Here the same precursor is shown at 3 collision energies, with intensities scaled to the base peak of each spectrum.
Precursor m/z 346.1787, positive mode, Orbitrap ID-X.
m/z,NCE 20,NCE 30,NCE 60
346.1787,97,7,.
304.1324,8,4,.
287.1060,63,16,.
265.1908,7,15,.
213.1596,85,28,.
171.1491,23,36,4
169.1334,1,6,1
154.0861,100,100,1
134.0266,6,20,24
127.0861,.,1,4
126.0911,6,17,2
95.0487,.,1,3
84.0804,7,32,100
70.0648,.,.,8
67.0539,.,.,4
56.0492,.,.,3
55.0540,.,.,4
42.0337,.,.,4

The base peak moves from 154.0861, C8H12NO2+, at the lowest energy to 84.0804, C5H10N+, at the highest.
Determine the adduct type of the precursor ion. [M+H]+
Fragment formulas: 287.1060 C12H19N2O4S+, 265.1908 C15H25N2O2+, 213.1596 C11H21N2O2+, 171.1491 C9H19N2O+, 154.0861 C8H12NO2+, 134.0266 C4H8NO2S+, 126.0911 C7H12NO+, 84.0804 C5H10N+
Give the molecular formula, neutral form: C15H27N3O4S
Give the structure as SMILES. C(C(=O)N1CC(=O)N(C(C)C)C(C)(C)C1)C1(C)CCS(=O)(=O)N1
